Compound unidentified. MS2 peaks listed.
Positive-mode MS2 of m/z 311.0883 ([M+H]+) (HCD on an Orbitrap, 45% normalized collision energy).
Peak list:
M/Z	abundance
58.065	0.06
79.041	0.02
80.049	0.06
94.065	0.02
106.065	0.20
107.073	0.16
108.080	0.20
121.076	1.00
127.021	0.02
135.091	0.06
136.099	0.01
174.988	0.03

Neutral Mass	310.0810
Formula	C14H18N2O2S2
Rdbe	7
Smiles	Cc1cc(S(=O)(=O)N(C)C(C)c2cccnc2)sc1C
